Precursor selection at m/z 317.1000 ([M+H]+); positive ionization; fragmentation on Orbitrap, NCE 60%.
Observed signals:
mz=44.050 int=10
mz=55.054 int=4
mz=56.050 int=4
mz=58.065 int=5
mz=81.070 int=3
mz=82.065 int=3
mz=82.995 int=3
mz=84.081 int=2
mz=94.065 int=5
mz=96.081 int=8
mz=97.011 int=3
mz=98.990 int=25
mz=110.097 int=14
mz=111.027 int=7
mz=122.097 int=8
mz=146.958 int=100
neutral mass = 316.0915
formula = C13H20N2O3S2
groups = methoxy, tertiary amine, sulfonamide, piperidine, thiophene
smiles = C1C(N2CCC(OC)CC2)CN1S(=O)(=O)c1cccs1
